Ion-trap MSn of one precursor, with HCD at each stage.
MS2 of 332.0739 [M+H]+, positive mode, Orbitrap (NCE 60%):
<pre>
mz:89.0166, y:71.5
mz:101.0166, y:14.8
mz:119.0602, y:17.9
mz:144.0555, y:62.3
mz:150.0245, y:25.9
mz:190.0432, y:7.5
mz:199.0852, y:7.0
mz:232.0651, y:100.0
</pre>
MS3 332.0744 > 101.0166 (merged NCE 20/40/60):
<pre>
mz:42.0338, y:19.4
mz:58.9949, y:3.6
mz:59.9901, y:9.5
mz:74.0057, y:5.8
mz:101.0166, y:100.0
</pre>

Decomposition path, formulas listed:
C13H14N7S2+ -(C10H9N5S)-> C3H5N2S+
1. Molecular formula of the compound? C13H13N7S2
2. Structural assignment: Cc1nnc(SCc2nc(N)nc(Nc3ccccc3)n2)s1
